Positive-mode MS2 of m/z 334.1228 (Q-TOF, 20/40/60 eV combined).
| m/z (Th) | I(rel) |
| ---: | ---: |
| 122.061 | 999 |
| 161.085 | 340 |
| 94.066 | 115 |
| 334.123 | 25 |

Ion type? [M+H]+
Computed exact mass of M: 333.1147
Give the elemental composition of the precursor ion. C16H20N3O3S+
Assigned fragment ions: 161.085 C10H11NO+; 122.061 C7H8NO+; 94.066 C6H8N+
How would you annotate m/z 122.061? C7H8NO+
Which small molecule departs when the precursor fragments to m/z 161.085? C6H9N2O2S
Elemental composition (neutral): C16H19N3O3S
Calc. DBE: 9
Annotated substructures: aniline nitrogen, sulfonamide, benzene ring, imidazole, alkyne
Chemical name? N-methyl-N-[4-(prop-2-yn-1-yloxy)phenyl]-1-(propan-2-yl)-1H-imidazole-4-sulfonamide
Deduced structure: C#CCOc1ccc(N(C)S(=O)(=O)c2cn(C(C)C)cn2)cc1
